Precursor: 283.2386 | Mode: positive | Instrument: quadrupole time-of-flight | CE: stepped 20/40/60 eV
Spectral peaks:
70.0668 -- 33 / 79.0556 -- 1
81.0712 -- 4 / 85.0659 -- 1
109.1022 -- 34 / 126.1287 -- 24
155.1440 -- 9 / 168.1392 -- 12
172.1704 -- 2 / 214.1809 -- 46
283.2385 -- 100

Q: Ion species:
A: [M+H]+
Q: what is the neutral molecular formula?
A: C16H30N2O2
Q: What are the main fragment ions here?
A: 214.1809 C12H24NO2+; 168.1392 C10H18NO+; 126.1287 C8H16N+; 109.1022 C8H13+; 70.0668 C4H8N+
Q: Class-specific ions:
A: 70.0668 = pyrrolinium (proline/pyrrolidine immonium)
Q: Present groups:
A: amide, secondary amine, pyrrolidine
Q: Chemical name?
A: N-(3-ethoxy-2,2-diethylcyclobutyl)-2-(pyrrolidin-2-yl)acetamide
Q: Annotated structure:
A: CCOC1CC(NC(=O)CC2CCCN2)C1(CC)CC
